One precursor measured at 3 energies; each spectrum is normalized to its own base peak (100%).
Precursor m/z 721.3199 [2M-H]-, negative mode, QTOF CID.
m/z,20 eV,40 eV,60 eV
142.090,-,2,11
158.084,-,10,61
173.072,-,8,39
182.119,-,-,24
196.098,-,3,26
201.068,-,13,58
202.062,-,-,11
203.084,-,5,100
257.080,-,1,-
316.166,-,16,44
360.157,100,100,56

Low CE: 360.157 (C18H22N3O5-) most intense. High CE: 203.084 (C11H11N2O2-) most intense.
formula: C18H23N3O5
name: 2-[N-(oxan-4-yl)-1-{5-oxo-1-[(pyridin-2-yl)methyl]pyrrolidin-3-yl}formamido]acetic acid
smiles: O=C(O)CN(C(=O)C1CC(=O)N(Cc2ccccn2)C1)C1CCOCC1
